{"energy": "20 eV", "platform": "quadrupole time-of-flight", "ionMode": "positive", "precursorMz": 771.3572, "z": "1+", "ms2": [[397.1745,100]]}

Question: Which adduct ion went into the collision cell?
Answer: [2M+Na]+
Question: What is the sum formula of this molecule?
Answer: C20H26N2O5
Question: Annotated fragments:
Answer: 397.1745 C20H26N2NaO5+
